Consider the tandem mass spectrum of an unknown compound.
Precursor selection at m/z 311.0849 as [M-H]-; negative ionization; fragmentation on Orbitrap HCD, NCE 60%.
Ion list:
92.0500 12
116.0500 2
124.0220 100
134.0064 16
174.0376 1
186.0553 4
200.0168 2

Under [M-H]-, neutral M equals 311.0849 + 1.0073 = 312.0922 Da.
formula_candidates=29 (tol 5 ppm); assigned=C17H16N2O2S; error=-3.4 ppm; rdbe=11
Peak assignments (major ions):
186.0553 C11H8NO2-, loss of C6H7NS
134.0064 C7H4NS-, loss of C10H11NO2
124.0220 C6H6NS-, loss of C11H9NO2
92.0500 C6H6N-, loss of C11H9NO2S
Identified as O=C(CC1CSc2ccccc2NC1=O)Nc1ccccc1 (molecular formula C17H16N2O2S).
